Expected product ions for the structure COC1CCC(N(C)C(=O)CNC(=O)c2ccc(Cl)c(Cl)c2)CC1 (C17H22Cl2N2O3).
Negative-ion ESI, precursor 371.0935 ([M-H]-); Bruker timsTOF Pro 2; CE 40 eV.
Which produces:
# high [30-100%]
227.9627; 183.9730
# mid [5-30%]
144.9617
# low [0-5%]
199.9672; 163.9908
Collision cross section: 186.6
